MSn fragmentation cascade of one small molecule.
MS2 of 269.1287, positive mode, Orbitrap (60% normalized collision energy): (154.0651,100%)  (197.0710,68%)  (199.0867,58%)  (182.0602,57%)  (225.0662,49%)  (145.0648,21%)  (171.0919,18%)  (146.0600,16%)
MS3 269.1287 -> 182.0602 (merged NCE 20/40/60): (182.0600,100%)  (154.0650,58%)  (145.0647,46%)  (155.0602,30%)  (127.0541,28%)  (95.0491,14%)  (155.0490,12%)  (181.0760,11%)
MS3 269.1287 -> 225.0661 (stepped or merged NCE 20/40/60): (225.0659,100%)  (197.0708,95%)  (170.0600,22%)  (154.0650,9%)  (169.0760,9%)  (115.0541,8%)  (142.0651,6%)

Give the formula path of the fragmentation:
C16H17N2O2+ -(C4H9NO)-> C12H8NO+
C16H17N2O2+ -(C3H8)-> C13H9N2O2+
adduct: [M+H]+
formula: C16H16N2O2
smiles: CC(C)Oc1ccccc1-c1cnc2c(c1)CC(=O)N2
